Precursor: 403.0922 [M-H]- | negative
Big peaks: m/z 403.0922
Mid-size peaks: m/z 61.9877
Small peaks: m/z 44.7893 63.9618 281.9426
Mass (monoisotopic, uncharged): 404.0995
Predicted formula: C17H25ClN2O3S2
Can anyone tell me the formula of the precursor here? C17H24ClN2O3S2-
Give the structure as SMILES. O=S(=O)(Cc1ccccc1Cl)NCC1(N2CCSCC2)CCOCC1
MS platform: Orbitrap ID-X
Energy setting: NCE 20%
